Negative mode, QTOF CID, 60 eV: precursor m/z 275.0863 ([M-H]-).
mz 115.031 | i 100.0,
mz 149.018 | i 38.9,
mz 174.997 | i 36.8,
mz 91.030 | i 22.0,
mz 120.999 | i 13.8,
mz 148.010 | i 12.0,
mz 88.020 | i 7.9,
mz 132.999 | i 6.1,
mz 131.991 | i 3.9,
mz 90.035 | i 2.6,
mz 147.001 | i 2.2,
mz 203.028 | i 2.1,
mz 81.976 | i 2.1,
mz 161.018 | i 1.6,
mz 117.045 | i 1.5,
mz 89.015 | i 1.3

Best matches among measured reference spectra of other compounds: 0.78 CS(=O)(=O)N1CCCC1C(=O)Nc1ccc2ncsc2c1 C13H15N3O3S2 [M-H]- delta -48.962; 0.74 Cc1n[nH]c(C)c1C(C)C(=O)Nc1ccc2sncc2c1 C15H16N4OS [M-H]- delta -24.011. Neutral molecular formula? C14H16N2O2S. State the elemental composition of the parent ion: C14H15N2O2S-. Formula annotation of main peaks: 174.997 C8H3N2OS-, 149.018 C7H5N2S-, 148.010 C7H4N2S-, 132.999 C7H3NS-, 131.991 C7H2NS-. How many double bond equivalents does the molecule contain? 8. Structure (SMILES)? O=C(Nc1ccc2ncsc2c1)C1CCC(O)CC1. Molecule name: N-(1,3-benzothiazol-6-yl)-4-hydroxycyclohexane-1-carboxamide.
